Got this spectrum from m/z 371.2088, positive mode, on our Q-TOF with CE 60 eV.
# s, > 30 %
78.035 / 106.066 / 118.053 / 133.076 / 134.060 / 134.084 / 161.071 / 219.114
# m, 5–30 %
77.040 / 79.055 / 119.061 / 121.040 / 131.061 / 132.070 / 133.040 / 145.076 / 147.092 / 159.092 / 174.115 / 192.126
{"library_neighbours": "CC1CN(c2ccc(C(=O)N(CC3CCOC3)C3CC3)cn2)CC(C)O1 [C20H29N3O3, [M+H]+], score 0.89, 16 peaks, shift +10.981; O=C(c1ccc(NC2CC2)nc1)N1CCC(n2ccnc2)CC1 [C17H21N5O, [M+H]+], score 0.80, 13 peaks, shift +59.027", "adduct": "[M+H]+", "candidate_formulas": "C20H26N4O3 (+2.8 ppm), C17H27F5N2O (-7.6 ppm), C10H30N10OS2 (-8.2 ppm), C18H25F3N4O (+9.4 ppm); 53 CHNOPSFCl formulas within 10 ppm", "formula": "C20H26N4O3", "fragments": "219.114 C12H15N2O2+; 161.071 C9H9N2O+; 133.076 C8H9N2+; 118.053 C7H6N2+; 106.066 C7H8N+", "name": "2,6-dimethyl-4-{5-[2-(3-methyl-1,2-oxazol-5-yl)pyrrolidine-1-carbonyl]pyridin-2-yl}morpholine", "smiles": "Cc1cc(C2CCCN2C(=O)c2ccc(N3CC(C)OC(C)C3)nc2)on1"}
